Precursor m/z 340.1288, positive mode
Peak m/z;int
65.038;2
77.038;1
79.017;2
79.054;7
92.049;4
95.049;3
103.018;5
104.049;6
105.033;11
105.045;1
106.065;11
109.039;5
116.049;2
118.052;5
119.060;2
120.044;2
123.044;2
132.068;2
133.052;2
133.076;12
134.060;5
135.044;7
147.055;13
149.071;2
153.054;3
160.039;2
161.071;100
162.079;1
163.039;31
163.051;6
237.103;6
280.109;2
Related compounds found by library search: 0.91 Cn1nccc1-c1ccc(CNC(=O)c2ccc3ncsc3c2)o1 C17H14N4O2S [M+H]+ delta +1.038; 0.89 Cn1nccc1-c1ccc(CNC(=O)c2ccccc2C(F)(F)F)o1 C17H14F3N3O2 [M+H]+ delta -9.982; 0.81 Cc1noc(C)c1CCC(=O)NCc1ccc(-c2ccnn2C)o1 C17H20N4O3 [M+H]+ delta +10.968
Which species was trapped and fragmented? [M+H]+
Formulas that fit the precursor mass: C16H19F2N3OS (-0.5 ppm), C18H17N3O4 (-1.1 ppm), C12H23Cl2N5O2 (-4.0 ppm), C9H16F3N9S (+4.1 ppm); 31 CHNOPSFCl formulas within 5 ppm
Proposed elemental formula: C18H17N3O4
Give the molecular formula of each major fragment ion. 163.039 C9H7O3+; 161.071 C9H9N2O+; 147.055 C8H7N2O+
What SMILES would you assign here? O(C)C(=O)c1ccc(C(=O)NCc2ccc(-c3ccnn3C)o2)cc1
Instrument: Orbitrap ID-X
Collision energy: NCE 60%
